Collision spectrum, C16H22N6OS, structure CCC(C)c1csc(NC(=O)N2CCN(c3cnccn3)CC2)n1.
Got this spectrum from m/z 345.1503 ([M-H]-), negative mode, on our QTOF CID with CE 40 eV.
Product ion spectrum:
Dominant (above 30% of base peak): [163.0988 [C8H11N4-] 94.0413 [C4H4N3-]]
Intermediate (5-30%): [155.0648 [C7H11N2S-] 134.0730 [C7H8N3-]]
Minor (below 5%): [231.1002 97.9943 [C3H2N2S-] 108.0566 [C5H6N3-] 113.0429]
CCS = 193.4
